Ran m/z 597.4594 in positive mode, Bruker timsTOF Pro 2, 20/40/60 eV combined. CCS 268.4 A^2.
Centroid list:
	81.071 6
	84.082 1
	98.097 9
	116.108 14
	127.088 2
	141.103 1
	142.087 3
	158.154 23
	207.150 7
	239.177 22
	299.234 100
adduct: [2M+H]+
formula: C16H30N2O3
smiles: COC1CCC(NC(=O)NC2CCC(OC(C)C)CC2)C1
